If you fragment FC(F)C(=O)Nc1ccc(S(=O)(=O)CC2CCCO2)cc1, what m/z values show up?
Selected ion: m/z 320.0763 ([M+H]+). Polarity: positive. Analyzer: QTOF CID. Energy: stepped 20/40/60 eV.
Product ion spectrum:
67.054	35	C5H7+
85.065	18	C5H9O+
102.034	14	C7H4N+
122.040	23	C7H5FN+
140.017	18	C6H6NOS+
141.001	41
149.027	24	C5H9O3S+
150.036	24
170.042	29	C8H6F2NO+
218.009	90	C8H6F2NO2S+
234.004	22	C8H6F2NO3S+
236.020	100	C8H8F2NO3S+
